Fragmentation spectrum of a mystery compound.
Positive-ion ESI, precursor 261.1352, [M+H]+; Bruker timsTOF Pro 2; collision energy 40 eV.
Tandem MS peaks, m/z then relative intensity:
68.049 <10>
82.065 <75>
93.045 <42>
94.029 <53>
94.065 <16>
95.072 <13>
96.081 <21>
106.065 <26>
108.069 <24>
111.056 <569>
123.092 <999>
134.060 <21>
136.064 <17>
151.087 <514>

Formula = C13H16N4O2
Smiles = Cc1nn(C)c(C)c1CC(=O)Nc1ncccc1O
